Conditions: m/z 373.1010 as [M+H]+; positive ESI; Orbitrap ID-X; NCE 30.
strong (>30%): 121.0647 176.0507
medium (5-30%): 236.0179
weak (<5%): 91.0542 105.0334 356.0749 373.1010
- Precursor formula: C19H18FN2O3S+
- Annotate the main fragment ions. 356.0749 C19H15FNO3S+; 236.0179 C11H7FNO2S+; 121.0647 C8H9O+
- Which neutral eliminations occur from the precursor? H3N (ammonia) to 356.0749
- Which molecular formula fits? C19H17FN2O3S
- Index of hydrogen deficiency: 12
- What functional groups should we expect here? amide, methoxy, thioether, benzene ring, aryl fluoride
- Structure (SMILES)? COc1cccc(CNC(=O)CSc2ncc(-c3ccc(F)cc3)o2)c1
